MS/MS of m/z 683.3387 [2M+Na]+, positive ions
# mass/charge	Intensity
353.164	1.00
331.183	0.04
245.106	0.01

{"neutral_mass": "330.1744", "formula": "C19H23FN2O2", "rdbe": "9", "smiles": "C1(c2nnc(C=Cc3ccc(F)c(C)c3)o2)CCOC1C(C)(C)C", "instrument": "Bruker timsTOF Pro 2", "collision_energy": "60 eV", "ccs": "269.3"}
